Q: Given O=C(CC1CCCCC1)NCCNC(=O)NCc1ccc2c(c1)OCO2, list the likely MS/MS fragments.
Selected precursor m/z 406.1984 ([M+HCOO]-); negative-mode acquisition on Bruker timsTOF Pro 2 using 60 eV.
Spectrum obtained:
ProductMz, Rel. Int.
154.1248, 6
181.1337, 6
183.1503, 100
